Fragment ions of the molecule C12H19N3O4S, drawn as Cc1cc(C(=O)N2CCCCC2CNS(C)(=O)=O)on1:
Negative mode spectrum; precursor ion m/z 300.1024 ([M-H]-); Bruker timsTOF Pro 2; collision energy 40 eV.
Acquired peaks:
strong (>30%): 93.997
medium (5-30%): 63.962 78.973 78.986 82.029 217.064
weak (<5%): 189.070 191.090
CCS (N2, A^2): 169.2
